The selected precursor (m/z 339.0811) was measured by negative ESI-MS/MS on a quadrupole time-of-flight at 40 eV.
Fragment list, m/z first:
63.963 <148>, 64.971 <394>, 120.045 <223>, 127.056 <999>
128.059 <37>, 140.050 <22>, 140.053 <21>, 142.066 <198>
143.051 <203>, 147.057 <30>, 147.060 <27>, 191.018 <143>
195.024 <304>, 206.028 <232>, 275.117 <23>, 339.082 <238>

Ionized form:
[M-H]-
Neutral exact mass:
340.0882
Precursor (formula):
C18H15N2O3S-
Propose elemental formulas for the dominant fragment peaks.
206.028 C10H8NO2S-; 195.024 C8H7N2O2S-; 127.056 C10H7-; 120.045 C7H6NO-; 64.971 HO2S-
Peak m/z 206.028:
C10H8NO2S-
Mass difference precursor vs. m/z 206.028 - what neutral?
C8H7NO
What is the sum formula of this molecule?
C18H16N2O3S
What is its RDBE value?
12
What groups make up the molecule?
amide; sulfonamide; benzene ring
Candidate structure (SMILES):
NC(=O)c1cccc(CNS(=O)(=O)c2cccc3ccccc23)c1
